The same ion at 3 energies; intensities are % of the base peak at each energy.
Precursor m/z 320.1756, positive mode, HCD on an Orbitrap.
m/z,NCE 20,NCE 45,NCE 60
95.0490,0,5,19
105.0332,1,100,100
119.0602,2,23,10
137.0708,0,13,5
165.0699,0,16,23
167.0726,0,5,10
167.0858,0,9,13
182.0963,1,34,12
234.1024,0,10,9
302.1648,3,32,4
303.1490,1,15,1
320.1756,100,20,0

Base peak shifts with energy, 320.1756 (C20H22N3O+) first, then 105.0332 (C7H5O+) at the top of the ramp.
Adduct	[M+H]+
Fragments	303.1490 C20H19N2O+, 302.1648 C20H20N3+, 182.0963 C13H12N+, 167.0858 C13H11+, 165.0699 C13H9+, 137.0708 C7H9N2O+, 119.0602 C7H7N2+, 105.0332 C7H5O+
Formula	C20H21N3O
Smiles	O=C(NNC1=NC2(CCCC2)Cc2ccccc21)c1ccccc1
